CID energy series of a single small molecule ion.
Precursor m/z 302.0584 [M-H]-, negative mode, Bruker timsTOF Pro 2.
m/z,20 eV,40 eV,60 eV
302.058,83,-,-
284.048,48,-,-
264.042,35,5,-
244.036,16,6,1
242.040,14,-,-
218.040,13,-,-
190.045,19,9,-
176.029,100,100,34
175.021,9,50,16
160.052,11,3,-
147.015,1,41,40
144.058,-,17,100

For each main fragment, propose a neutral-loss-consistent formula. 284.048 C12H9F3N3S-; 242.040 C12H8N3OS-; 218.040 C10H8N3OS-; 190.045 C9H8N3S-; 176.029 C8H6N3S-
Assigned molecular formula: C12H12F3N3OS
Tentative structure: C(Sc1nnc(-c2ccccc2)[nH]1)C(O)CC(F)(F)F
Known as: 4,4,4-trifluoro-1-[(5-phenyl-4H-1,2,4-triazol-3-yl)sulfanyl]butan-2-ol
